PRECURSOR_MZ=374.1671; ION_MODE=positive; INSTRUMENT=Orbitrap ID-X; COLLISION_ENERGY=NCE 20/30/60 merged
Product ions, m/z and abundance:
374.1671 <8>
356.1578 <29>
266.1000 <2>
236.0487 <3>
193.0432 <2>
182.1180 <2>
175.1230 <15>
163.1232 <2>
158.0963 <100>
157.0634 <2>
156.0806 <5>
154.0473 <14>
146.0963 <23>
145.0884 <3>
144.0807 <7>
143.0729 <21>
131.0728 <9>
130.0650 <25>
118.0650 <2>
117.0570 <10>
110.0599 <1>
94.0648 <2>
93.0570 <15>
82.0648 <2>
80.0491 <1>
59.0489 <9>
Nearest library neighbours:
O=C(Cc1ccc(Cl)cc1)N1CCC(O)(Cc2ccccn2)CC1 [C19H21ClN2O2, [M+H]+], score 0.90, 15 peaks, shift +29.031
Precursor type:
[M+H]+
Formula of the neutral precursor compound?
C17H22F3N3O3
Which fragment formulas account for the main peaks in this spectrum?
356.1578 C17H21F3N3O2+; 158.0963 C11H12N+; 130.0650 C9H8N+
What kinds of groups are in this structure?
amide, alcohol, pyridine, piperidine, trifluoromethyl
Structure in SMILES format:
CC(C)(NC(=O)C(F)(F)F)C(=O)N1CCC(O)(Cc2ccccn2)CC1
